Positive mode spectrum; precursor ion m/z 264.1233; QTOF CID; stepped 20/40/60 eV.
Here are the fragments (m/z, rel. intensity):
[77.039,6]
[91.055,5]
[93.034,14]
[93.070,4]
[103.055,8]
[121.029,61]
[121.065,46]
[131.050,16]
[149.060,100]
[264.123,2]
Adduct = [M+H]+
Formula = C14H17NO4
Smiles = C(C)Oc1ccccc1C(=O)N1CCCC1C(=O)O
